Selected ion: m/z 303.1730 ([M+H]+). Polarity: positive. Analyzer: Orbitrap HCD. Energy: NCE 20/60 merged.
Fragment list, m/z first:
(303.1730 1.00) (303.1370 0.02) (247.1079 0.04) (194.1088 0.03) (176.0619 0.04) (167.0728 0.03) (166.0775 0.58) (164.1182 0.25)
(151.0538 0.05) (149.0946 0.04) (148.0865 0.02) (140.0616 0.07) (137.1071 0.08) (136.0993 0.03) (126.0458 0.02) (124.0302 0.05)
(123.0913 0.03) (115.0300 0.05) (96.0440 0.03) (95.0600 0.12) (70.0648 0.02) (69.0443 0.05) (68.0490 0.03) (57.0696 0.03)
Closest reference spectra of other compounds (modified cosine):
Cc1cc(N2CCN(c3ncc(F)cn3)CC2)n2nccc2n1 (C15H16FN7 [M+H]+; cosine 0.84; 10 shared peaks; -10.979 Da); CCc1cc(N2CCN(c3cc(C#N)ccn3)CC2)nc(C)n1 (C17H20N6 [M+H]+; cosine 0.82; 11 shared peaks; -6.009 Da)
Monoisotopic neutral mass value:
302.1655
Composition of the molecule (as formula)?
C15H19FN6
Annotated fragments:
166.0775 C8H9FN3+; 164.1182 C9H14N3+; 140.0616 C6H7FN3+; 124.0302 C5H3FN3+; 123.0913 C7H11N2+
List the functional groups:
piperazine, pyrimidine, aryl fluoride
Which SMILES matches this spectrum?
n1c(N2CCN(c3ncc(F)cn3)CC2)ccnc1C(C)C
